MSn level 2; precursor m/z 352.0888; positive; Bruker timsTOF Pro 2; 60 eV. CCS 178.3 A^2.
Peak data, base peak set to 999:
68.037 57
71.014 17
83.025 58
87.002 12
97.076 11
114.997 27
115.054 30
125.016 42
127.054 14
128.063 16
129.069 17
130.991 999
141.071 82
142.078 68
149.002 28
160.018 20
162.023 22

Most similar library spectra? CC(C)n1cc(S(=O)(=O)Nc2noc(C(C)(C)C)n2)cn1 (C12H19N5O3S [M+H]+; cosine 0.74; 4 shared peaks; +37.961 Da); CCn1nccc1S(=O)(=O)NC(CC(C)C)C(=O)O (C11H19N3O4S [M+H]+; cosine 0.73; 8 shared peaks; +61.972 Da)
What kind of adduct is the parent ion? [M+H]+
Formulas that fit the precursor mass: C10H13F3N7O2P (-1.5 ppm), C16H18ClN3O2S (+2.0 ppm), C8H16F3N5O5S (-2.6 ppm), C11H18N3O8P (-4.6 ppm), C9H18ClF3N5O2P (-6.7 ppm); 105 CHNOPSFCl formulas within 10 ppm
What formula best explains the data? C16H18ClN3O2S
Assign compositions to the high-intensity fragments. 142.078 C11H10+, 141.071 C11H9+, 130.991 C3H3N2O2S+, 125.016 C7H6Cl+, 115.054 C9H7+, 68.037 C3H4N2+
Write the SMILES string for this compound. CCn1nccc1S(=O)(=O)N1CC=C(c2ccccc2Cl)CC1
Proper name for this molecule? 4-(2-chlorophenyl)-1-[(1-ethyl-1H-pyrazol-5-yl)sulfonyl]-1,2,3,6-tetrahydropyridine
